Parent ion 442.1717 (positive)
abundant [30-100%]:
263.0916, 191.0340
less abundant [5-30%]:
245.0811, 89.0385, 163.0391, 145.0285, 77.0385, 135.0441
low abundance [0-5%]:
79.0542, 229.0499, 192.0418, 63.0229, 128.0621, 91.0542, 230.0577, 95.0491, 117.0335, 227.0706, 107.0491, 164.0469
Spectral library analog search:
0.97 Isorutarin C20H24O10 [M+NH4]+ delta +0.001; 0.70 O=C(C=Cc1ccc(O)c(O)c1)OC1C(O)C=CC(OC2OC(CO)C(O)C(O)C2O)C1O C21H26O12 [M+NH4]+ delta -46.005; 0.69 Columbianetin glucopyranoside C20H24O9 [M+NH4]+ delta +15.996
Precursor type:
[M+NH4]+
Formula:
C20H24O10
Annotated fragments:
263.0916 C14H15O5+; 245.0811 C14H13O4+; 229.0499 C13H9O4+; 192.0418 C10H8O4+; 191.0340 C10H7O4+; 163.0391 C9H7O3+; 145.0285 C9H5O2+; 77.0385 C6H5+
Compound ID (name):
Rutarin
Resolved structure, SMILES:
CC(C)(O)C1Cc2cc3ccc(=O)oc3c(OC3OC(CO)C(O)C(O)C3O)c2O1
Where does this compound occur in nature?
Atalantia racemosa
Instrument:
Orbitrap ID-X, MSn scans merged into one pseudo-MS2
CE:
stepped or merged NCE 15/20/40/60
